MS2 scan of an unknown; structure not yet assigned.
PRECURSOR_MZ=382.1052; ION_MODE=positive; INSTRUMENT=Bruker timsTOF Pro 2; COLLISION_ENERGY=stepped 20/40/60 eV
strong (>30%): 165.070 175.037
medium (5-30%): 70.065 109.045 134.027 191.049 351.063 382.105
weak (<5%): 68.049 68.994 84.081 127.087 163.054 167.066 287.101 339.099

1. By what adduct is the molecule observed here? [M+H]+
2. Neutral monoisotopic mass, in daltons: 381.0970
3. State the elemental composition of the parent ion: C14H19F3N3O4S+
4. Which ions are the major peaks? 351.063 C13H14F3N2O4S+, 287.101 C13H14F3N2O2+, 175.037 C8H6F3O+, 134.027 C4H8NO2S+, 70.065 C4H8N+
5. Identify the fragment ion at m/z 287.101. C13H14F3N2O2+
6. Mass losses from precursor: CH5N (methylamine) to 351.063
7. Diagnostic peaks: 70.065 = pyrrolinium (proline/pyrrolidine immonium)
8. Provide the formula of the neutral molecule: C14H18F3N3O4S
9. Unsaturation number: 6
10. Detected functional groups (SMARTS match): sulfonamide; urea; benzene ring; pyrrolidine; trifluoromethyl
11. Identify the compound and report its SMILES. CNS(=O)(=O)C1CCN(C(=O)NCc2ccc(OC(F)(F)F)cc2)C1
12. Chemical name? 3-(methylsulfamoyl)-N-{[4-(trifluoromethoxy)phenyl]methyl}pyrrolidine-1-carboxamide
